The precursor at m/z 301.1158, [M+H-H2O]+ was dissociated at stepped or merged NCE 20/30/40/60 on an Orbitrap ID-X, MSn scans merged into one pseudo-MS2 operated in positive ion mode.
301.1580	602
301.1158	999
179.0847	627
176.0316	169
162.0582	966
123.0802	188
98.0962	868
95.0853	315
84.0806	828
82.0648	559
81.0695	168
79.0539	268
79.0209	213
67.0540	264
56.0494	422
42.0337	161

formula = C14H17F3N2O3
fragments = 98.0962 C6H12N+; 84.0806 C5H10N+; 82.0648 C5H8N+
rdbe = 6
smiles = CC1(O)CCN(C(=O)Nc2ccc(OC(F)(F)F)cc2)CC1
